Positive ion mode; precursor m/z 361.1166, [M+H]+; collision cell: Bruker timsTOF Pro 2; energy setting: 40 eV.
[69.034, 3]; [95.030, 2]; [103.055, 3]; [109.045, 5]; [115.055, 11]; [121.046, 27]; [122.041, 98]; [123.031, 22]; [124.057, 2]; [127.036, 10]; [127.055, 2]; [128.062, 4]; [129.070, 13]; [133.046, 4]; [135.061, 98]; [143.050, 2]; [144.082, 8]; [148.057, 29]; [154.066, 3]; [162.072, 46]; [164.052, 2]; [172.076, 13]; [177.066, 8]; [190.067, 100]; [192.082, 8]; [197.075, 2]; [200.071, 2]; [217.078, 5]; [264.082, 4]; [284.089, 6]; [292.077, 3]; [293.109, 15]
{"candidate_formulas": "C13H21Cl2F3N4 (-0.6 ppm), C14H21FN4O2S2 (+0.9 ppm), C19H15F3N2O2 (+2.1 ppm); 111 CHNOPSFCl formulas within 10 ppm", "formula": "C19H15F3N2O2", "precursor_ion": "C19H16F3N2O2+", "diagnostic_ions": "109.045 = fluorobenzyl", "rdbe": "12", "smiles": "O=C(NCCc1coc(-c2ccc(F)cc2)n1)C(F)(F)c1ccccc1"}
